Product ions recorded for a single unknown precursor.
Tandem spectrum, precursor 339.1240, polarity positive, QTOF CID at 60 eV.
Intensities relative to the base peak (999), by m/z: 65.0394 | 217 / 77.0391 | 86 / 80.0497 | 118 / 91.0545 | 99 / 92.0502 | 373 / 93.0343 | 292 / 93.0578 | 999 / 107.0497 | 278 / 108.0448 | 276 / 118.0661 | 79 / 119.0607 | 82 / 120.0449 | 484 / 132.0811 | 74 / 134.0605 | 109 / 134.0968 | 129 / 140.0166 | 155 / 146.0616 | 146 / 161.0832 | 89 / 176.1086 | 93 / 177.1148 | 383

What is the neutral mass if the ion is [M+H]+? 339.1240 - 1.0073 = 338.1167 Da.
Taking C13H18N6O3S from the 76 candidates at 10 ppm (+1.8 ppm error, RDBE 8).
Annotated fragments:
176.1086 C11H14NO+, loss of C2H5N5O2S
140.0166 C6H6NOS+, loss of C7H13N5O2
134.0968 C9H12N+, loss of C4H7N5O3S
120.0449 C7H6NO+, loss of C6H13N5O2S
93.0578 C6H7N+, loss of C7H12N5O3S
92.0502 C6H6N+, loss of C7H13N5O3S
80.0497 C5H6N+, loss of C8H13N5O3S
77.0391 C6H5+, loss of C7H14N6O3S; phenyl
65.0394 C5H5+, loss of C8H14N6O3S
What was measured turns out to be n1(C)nnc(NS(=O)(=O)c2ccc(NC(=O)C(C)(C)C)cc2)n1, i.e. C13H18N6O3S.
